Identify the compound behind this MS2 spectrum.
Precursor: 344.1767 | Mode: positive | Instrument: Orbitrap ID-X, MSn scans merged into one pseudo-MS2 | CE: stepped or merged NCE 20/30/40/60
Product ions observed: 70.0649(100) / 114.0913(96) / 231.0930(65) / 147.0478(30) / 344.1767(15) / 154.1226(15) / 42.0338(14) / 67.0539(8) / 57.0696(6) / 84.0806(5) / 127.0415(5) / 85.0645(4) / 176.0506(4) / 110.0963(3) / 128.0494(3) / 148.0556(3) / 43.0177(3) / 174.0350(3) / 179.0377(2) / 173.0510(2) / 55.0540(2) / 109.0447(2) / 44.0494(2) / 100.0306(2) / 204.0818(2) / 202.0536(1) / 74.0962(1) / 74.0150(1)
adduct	[M+H]+
formula	C19H22FN3O2
smiles	O=C(NCC1CCN1C1CCOCC1)c1cc(F)c2ncccc2c1
